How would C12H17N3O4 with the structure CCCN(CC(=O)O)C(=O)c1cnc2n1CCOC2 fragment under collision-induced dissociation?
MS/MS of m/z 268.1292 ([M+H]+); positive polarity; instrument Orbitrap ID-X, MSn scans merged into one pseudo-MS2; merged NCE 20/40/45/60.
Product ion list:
(268.1292, 1000)
(181.0845, 126)
(180.0767, 173)
(169.0607, 307)
(139.0501, 137)
(125.0708, 165)
(95.0602, 86)
(81.0446, 81)
